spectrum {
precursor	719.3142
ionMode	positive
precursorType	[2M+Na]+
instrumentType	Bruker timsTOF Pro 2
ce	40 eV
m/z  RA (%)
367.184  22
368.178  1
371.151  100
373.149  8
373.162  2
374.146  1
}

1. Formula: C17H24N4O2S
